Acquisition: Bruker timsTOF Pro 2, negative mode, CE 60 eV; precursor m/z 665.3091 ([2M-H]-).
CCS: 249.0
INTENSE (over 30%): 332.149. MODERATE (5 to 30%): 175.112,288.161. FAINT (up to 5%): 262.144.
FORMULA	C18H23NO5
FRAGMENTS	332.149 C18H22NO5-; 288.161 C17H22NO3-; 175.112 C12H15O-
SMILES	Cc1ccc(C2(C(=O)N3CCOC(C(=O)O)C3)CCOCC2)cc1
